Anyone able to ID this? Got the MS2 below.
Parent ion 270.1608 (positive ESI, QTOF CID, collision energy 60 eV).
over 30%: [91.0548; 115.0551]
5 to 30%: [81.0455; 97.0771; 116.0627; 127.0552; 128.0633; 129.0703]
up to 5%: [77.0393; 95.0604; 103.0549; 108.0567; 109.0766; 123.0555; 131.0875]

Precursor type [M+H]+; M(neutral) = 270.1608 - 1.0073 = 269.1535 Da.
Of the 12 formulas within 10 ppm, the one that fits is C16H19N3O (+2.6 ppm, RDBE 9).
Major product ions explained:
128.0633 C10H8+, loss of C6H12N3O
116.0627 C9H8+, loss of C7H12N3O
115.0551 C9H7+, loss of C7H13N3O
97.0771 C5H9N2+, loss of C11H11NO
91.0548 C7H7+, loss of C9H13N3O; benzyl/tropylium
Putative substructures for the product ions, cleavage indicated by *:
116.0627 *C1CC1c1ccccc1
115.0551 *C1CC1c1ccccc1
97.0771 *c1cc(C)nn1C
91.0548 *C(*)c1ccccc1
The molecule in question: 1,3-dimethyl-N-{[(1R,2R)-2-phenylcyclopropyl]methyl}-1H-pyrazole-5-carboxamide (C16H19N3O), SMILES Cc1cc(C(=O)NCC2CC2c2ccccc2)n(C)n1.
